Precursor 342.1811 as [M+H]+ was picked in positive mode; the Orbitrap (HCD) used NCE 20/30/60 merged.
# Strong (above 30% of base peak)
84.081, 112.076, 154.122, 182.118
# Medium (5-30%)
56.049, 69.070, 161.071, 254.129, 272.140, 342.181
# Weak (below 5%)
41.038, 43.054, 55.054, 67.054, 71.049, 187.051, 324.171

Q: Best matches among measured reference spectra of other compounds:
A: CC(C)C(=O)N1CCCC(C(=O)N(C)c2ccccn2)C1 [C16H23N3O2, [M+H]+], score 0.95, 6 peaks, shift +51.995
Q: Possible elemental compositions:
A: C17H25F2N3S (+0.3 ppm), C19H23N3O3 (-0.3 ppm), C16H27ClF3NO (+1.5 ppm), C15H27F3NO2P (+2.0 ppm), C19H26ClF2N (+4.8 ppm); 19 CHNOPSFCl formulas within 5 ppm
Q: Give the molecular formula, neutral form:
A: C19H23N3O3
Q: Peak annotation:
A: 182.118 C10H16NO2+, 161.071 C9H9N2O+, 154.122 C9H16NO+, 112.076 C6H10NO+, 84.081 C5H10N+
Q: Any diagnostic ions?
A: 84.081 = tetrahydropyridinium (piperidine type)
Q: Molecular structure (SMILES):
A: CCCC(=O)N1CCCC(C(=O)Nc2cccc3c(=O)[nH]ccc23)C1
